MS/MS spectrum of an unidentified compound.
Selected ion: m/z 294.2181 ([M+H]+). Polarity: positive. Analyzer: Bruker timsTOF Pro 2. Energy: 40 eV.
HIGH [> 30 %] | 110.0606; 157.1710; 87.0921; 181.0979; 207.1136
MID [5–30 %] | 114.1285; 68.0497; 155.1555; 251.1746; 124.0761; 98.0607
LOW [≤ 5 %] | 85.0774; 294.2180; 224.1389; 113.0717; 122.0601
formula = C16H27N3O2
smiles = C(C)C(C)CN1CCN(C(=O)Cc2c(C)noc2C)CC1
